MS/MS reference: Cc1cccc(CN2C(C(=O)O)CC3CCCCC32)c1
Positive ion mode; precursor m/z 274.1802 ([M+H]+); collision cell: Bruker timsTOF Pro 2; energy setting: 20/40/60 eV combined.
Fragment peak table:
```text
#1 77.0393:143 = C6H5+
#2 79.0549:116 = C6H7+
#3 103.0548:90 = C8H7+
#4 105.0706:1000 = C8H9+
#5 168.1024:41 = C9H14NO2+
#6 228.1753:43 = C16H22N+
#7 274.1809:587 = C17H24NO2+
```
CCS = 164.0
